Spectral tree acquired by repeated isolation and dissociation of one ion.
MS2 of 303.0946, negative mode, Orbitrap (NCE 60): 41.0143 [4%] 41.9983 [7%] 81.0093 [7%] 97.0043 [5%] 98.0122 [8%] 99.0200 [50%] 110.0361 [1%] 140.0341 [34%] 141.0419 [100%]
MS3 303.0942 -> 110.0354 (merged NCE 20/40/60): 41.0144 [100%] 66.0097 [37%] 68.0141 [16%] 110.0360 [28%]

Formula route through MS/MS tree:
C10H15N4O7- -(C6H11NO6)-> C4H4N3O-
ADDUCT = [M-H]-
FORMULA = C10H16N4O7
CLASS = Organic oxygen compounds / Organooxygen compounds
SMILES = C1(O)C(Oc2c(N)[nH]c(N)nc2=O)OC(CO)C(O)C1O
NAME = Vicine
MAIN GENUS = Vicia
